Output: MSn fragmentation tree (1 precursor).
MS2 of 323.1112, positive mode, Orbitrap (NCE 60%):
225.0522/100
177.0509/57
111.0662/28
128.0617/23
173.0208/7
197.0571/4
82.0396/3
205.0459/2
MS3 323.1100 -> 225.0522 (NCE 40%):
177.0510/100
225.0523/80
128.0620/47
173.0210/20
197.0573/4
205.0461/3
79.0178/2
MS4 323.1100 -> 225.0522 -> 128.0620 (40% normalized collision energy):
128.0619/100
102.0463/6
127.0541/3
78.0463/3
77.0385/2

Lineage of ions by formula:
C15H14F3N4O+ -(C3H6N4)-> C12H8F3O+ -(C2F3O)-> C10H8+
Adduct: [M+H]+
Formula: C15H13F3N4O
Smiles: c1(NCc2ccc(-c3cccc(C(F)(F)F)c3)o2)n[nH]c(C)n1
